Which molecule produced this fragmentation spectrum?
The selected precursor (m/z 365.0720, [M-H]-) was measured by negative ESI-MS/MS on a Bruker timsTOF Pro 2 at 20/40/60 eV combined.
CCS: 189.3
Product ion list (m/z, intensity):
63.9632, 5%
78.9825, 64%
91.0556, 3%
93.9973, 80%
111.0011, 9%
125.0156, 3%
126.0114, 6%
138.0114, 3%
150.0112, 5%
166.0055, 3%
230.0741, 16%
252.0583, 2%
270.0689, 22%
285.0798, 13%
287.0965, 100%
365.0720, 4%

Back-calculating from [M-H]-, 365.0720 + 1.0073 yields a neutral mass of 366.0793 Da.
Taking C17H19ClN2O3S from the 151 candidates at 10 ppm (-3.3 ppm error, RDBE 9).
Fragment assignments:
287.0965 C16H16ClN2O-, loss of CH2O2S
285.0798 C16H14ClN2O-, loss of CH4O2S
270.0689 C16H13ClNO-, loss of CH5NO2S
126.0114 C6H5ClN-, loss of C11H13NO3S
111.0011 C6H4Cl-, loss of C11H14N2O3S
93.9973 CH4NO2S-, loss of C16H14ClNO
63.9632 O2S-, loss of C17H18ClN2O
Substructures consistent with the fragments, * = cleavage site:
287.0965 *N(CC(=O)NCc1ccc(C)cc1)c1ccc(Cl)cc1
285.0798 *N(CC(=O)NCc1ccc(C)cc1)c1ccc(Cl)cc1
126.0114 *N(*)c1ccc(Cl)cc1
111.0011 *c1ccc(Cl)cc1
These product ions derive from Cc1ccc(CNC(=O)CN(c2ccc(Cl)cc2)S(C)(=O)=O)cc1, molecular formula C17H19ClN2O3S.
